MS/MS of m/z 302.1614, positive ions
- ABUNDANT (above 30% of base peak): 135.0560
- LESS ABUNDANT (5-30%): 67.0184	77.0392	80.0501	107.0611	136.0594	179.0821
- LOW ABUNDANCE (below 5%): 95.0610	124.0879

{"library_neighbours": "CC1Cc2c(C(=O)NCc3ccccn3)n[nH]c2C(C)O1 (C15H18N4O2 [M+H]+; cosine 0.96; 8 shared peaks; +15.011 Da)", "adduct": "[M+H]+", "formula": "C15H19N5O2", "precursor_ion": "C15H20N5O2+", "smiles": "Cc1cnc(CNC(=O)c2n[nH]c3c2CC(C)OC3C)nc1", "instrument": "Bruker timsTOF Pro 2", "collision_energy": "60 eV", "ccs": "175.2"}
